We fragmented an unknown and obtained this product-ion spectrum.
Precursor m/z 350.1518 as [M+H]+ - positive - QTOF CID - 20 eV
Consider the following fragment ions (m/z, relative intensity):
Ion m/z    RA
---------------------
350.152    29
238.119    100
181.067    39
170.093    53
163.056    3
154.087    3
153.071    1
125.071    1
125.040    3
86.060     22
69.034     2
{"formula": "C17H20FN3O4", "groups": "amide, alcohol, benzene ring, pyrrolidine, aryl fluoride", "smiles": "Cc1noc(C2CC(O)CN2C(=O)CCCOc2ccc(F)cc2)n1"}
